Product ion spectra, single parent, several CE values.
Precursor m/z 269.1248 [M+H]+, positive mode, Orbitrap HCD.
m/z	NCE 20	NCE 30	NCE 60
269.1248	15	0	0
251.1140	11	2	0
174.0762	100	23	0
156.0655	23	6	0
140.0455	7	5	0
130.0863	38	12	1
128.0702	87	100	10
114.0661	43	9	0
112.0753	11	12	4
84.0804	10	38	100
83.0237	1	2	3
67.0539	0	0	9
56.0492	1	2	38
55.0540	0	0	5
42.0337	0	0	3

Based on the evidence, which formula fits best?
C11H16N4O4
Top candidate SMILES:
Cc1noc(CNC(=O)N2CCCC(C(=O)O)C2)n1
